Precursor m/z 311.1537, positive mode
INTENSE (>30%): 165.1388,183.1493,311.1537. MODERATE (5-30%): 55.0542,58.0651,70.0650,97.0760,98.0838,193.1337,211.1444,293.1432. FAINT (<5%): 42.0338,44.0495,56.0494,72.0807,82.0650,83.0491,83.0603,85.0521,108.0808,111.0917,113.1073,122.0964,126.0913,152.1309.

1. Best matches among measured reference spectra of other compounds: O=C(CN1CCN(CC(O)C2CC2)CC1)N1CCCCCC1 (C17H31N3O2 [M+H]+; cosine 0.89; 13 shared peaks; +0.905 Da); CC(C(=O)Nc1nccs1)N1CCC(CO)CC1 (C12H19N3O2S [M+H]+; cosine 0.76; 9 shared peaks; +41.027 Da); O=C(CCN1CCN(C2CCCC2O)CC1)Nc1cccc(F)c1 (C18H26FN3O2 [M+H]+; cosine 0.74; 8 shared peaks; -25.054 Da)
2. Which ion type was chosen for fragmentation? [M+H]+
3. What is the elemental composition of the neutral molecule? C14H22N4O2S
4. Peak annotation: 183.1493 C10H19N2O+, 165.1388 C10H17N2+, 58.0651 C3H8N+
5. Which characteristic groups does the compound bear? amide; alcohol; tertiary amine; piperazine; thiazole
6. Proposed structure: O=C(CN1CCN(CC(O)C2CC2)CC1)Nc1nccs1
7. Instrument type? Orbitrap ID-X, MSn scans merged into one pseudo-MS2
8. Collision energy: NCE 20/30/40/60 merged
